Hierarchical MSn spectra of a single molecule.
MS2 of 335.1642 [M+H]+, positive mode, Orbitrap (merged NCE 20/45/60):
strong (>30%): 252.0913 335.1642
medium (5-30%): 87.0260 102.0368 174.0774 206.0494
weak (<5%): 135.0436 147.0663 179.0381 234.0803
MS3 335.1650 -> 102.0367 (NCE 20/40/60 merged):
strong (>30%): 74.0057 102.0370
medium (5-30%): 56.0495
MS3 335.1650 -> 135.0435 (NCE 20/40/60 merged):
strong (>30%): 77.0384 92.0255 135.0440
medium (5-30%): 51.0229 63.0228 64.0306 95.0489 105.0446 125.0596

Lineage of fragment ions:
C15H23N6OS+ -(C11H15N5O)-> C4H8NS+
Question: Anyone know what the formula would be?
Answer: C15H22N6OS
Question: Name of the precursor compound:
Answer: N,N-DIETHYL-1-METHYL-4-(THIOMORPHOLIN-4-YL)-1H-PYRAZOLO[3,4-D]PYRIMIDINE-6-CARBOXAMIDE
Question: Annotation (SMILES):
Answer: CCN(CC)C(=O)c1nc(N2CCSCC2)c2cnn(C)c2n1
